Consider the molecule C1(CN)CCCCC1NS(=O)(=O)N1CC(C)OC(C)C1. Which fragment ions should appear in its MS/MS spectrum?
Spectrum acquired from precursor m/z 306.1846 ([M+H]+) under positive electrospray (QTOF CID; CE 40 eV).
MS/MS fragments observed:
TALL (over 30%): 95.0864 [C7H11+], 98.0972 [C6H12N+], 109.0073, 116.1079 [C6H14NO+]
MEDIUM (5 to 30%): 93.0704 [C7H9+], 110.0972 [C7H12N+], 191.0857 [C7H15N2O2S+]
SHORT (up to 5%): 81.0705 [C6H9+], 112.1128 [C7H14N+]
Ion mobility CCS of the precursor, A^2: 174.5
